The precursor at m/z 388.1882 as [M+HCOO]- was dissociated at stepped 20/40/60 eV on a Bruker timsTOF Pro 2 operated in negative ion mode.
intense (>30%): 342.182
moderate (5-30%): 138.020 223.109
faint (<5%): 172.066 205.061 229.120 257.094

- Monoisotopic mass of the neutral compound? 343.1896
- formula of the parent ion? C20H26N3O5-
- Formula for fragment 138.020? C6H4NO3-
- List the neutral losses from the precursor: CH2O2 (formic acid from the adduct) to 342.182
- Deduce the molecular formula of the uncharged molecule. C19H25N3O3
- Which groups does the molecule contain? amide, lactam, benzene ring, piperidine
- Report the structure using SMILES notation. c1ccccc1CN1CC(C(=O)NCC(=O)N2CCCCC2)CC1=O
